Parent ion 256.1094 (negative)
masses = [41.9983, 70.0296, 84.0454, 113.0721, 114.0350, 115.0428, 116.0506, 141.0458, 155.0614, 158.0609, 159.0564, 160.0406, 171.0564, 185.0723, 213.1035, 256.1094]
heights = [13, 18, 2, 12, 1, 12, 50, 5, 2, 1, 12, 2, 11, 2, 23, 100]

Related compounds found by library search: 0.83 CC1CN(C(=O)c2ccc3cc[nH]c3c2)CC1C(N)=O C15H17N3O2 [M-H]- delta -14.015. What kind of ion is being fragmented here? [M-H]-. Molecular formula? C14H15N3O2. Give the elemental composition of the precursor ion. C14H14N3O2-. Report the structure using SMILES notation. NC(=O)C1CCN(C(=O)c2ccc3[nH]ccc3c2)C1. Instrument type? Orbitrap ID-X, MSn scans merged into one pseudo-MS2. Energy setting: merged NCE 20/40/45/60.
